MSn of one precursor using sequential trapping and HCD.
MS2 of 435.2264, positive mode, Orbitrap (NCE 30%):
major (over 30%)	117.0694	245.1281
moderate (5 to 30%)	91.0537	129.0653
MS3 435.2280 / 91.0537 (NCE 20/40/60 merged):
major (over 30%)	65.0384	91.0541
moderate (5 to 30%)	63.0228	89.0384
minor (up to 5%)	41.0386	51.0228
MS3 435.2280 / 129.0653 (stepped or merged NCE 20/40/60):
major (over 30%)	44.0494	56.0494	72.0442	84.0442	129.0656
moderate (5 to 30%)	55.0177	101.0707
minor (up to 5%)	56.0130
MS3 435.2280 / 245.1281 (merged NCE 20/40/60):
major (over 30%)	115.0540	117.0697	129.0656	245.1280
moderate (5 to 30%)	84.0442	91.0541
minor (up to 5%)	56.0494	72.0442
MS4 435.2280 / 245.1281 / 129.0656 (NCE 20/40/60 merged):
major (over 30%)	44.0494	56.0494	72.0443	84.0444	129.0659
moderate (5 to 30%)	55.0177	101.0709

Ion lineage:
C26H31N2O4+, minus C19H24N2O4 gives C7H7+
C26H31N2O4+, minus C21H22O2 gives C5H9N2O2+
C26H31N2O4+, minus C12H14O2 gives C14H17N2O2+, minus C9H8 gives C5H9N2O2+
- Which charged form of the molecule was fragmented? [M+H-H2O]+
- Write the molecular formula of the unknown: C26H32N2O5
- Can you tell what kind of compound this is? Peptidomimetics / Peptoid-peptide hybrids
- Compound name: Delapril
- Give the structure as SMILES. CC(NC(CCc1ccccc1)C(=O)OCC)C(=O)N(CC(=O)O)C1Cc2ccccc2C1
